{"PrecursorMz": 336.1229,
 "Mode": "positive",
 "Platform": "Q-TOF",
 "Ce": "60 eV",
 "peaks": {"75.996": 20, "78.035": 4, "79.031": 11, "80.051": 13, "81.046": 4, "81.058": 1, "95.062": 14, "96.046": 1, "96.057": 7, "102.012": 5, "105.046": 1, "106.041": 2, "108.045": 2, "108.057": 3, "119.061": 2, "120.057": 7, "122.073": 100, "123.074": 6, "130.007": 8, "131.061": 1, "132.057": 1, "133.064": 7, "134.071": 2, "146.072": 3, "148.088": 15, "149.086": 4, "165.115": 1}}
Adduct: [M+H]+
Neutral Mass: 335.1149
Precursor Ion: C15H19ClN5O2+
Fragments: 130.007 C5H5ClNO+; 96.057 C4H6N3+; 95.062 C5H7N2+; 80.051 C5H6N+; 75.996 C2H3ClN+
Formula: C15H18ClN5O2
Rdbe: 9
Groups: amide; piperazine; pyrimidine; aryl chloride
Name: 3-(5-chloro-3-methyl-1,2-oxazol-4-yl)-1-[4-(pyrimidin-2-yl)piperazin-1-yl]propan-1-one
Smiles: Cc1noc(Cl)c1CCC(=O)N1CCN(c2ncccn2)CC1
